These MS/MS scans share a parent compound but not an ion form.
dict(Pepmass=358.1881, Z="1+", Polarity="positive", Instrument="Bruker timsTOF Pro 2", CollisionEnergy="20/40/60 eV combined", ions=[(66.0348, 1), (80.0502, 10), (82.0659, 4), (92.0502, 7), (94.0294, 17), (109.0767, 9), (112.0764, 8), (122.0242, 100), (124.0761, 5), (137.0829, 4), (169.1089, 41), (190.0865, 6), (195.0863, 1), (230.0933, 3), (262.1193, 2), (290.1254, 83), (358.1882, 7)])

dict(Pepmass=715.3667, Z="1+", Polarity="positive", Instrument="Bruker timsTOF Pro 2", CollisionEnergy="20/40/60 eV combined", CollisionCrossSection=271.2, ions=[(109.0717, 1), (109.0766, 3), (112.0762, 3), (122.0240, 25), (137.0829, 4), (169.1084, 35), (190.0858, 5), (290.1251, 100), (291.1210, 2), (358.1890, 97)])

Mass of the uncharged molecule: 357.1808 from 358.1881 as [M+H]+, 357.1797 from 715.3667 as [2M+H]+.
FORMULA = C18H23N5O3
FRAGMENTS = from the [M+H]+ precursor, 290.1254 C13H16N5O3+; 169.1089 C7H13N4O+; 122.0242 C6H4NO2+; 94.0294 C5H4NO+; 80.0502 C5H6N+
SMILES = COC1CN(C(=O)c2ccc(OC3CCCC3)nc2)CC1c1c[nH]nn1
